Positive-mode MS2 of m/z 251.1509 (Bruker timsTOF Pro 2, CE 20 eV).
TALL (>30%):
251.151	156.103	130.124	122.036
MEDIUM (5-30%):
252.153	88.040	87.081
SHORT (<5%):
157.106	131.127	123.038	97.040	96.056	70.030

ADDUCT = [M+H]+
FORMULA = C12H18N4O2
RDBE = 6
SMILES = CC1N(C(=O)Nc2ccnnc2)CCOC1(C)C
